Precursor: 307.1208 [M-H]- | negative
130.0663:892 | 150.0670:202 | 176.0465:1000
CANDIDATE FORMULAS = C14H25FO2S2 (+0.2 ppm), C9H18ClFN8O (+1.5 ppm), C17H16N4O2 (+2.4 ppm), C16H20O6 (+6.8 ppm); 35 CHNOPSFCl formulas within 10 ppm
FORMULA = C17H16N4O2
FRAGMENTS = 176.0465 C8H6N3O2-; 150.0670 C7H8N3O-; 130.0663 C9H8N-
SMILES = Cc1[nH]c2ccccc2c1C(=O)NCC(=O)Nc1ccccn1
INSTRUMENT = Bruker timsTOF Pro 2
COLLISION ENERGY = 20 eV
CCS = 177.0
